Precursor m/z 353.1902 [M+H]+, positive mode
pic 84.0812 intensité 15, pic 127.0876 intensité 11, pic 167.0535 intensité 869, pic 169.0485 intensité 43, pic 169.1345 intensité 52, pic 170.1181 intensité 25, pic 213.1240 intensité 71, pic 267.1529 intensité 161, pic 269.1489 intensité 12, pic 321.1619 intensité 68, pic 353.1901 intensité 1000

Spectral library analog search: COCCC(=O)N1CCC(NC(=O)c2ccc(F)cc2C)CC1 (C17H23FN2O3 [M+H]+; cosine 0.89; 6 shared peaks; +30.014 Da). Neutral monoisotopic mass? 352.1821. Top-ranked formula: C18H28N2O3S. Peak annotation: 321.1619 C17H25N2O2S+; 267.1529 C14H23N2OS+; 213.1240 C10H17N2O3+; 169.1345 C9H17N2O+; 167.0535 C9H11OS+. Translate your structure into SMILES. COCCC(=O)N1CCC(NC(=O)c2ccc(C(C)(C)C)s2)CC1. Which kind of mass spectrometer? Bruker timsTOF Pro 2. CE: 20 eV. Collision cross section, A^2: 190.8.
